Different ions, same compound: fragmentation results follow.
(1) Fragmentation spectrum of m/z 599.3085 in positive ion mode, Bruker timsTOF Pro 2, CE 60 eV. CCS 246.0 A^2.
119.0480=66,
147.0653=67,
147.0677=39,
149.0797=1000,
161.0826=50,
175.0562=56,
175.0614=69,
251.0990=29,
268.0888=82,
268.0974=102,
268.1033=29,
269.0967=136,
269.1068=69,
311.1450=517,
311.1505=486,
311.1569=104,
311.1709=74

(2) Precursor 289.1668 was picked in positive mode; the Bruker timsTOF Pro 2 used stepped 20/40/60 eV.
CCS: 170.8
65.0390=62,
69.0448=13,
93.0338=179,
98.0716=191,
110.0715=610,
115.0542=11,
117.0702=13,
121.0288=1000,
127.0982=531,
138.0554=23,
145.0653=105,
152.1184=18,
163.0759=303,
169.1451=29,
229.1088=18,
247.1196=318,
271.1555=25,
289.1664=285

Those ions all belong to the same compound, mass 288.1596 from 599.3085 as [2M+Na]+, 288.1595 from 289.1668 as [M+H]+.
Formula: C15H20N4O2
Fragments: from the [2M+Na]+ precursor, 149.0797 C5H10N4Na+; 119.0480 C8H7O+
Smiles: CC(C)Oc1ccccc1C(=O)NCCc1nncn1C
